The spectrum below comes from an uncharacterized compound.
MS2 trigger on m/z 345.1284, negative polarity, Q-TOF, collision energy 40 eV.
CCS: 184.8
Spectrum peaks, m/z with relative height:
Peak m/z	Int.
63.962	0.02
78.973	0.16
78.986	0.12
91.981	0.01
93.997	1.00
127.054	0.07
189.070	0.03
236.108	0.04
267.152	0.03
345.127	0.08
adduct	[M-H]-
neutral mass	346.1351
precursor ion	C18H21N2O3S-
fragments	267.152 C17H19N2O-, 236.108 C16H14NO-, 93.997 CH4NO2S-, 78.986 CH3O2S-, 78.973 HNO2S-
formula	C18H22N2O3S
rdbe	9
groups	amide; sulfonamide; benzene ring; piperidine
smiles	c1(C(=O)N2CCCCC2CNS(C)(=O)=O)ccc2ccccc2c1
